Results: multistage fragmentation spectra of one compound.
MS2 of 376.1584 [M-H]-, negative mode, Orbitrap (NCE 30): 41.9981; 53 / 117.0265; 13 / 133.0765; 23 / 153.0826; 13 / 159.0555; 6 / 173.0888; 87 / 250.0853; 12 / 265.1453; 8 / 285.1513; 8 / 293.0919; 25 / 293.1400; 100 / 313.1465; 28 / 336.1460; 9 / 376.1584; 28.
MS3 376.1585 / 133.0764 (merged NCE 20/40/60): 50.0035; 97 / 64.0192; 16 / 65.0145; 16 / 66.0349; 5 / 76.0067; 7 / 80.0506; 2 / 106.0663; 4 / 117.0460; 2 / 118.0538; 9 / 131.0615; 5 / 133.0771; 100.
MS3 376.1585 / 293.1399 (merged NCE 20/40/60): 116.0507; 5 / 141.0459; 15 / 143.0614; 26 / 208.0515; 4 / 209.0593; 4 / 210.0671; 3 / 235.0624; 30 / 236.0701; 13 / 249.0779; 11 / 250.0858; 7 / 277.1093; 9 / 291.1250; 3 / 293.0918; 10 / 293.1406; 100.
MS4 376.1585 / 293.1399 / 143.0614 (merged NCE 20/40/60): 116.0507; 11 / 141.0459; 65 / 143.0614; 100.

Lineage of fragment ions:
C18H20F2N5O2-, minus C10H11F2N3O2 gives C8H9N2-
C18H20F2N5O2-, minus CH3F2NO gives C17H17N4O-, minus C8H10N2O gives C9H7N2-
Which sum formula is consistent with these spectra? C18H21F2N5O2
What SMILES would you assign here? CC(C)Cn1ncc(C(=O)Nc2ccc3c(c2)CCN3C(N)=O)c1C(F)F
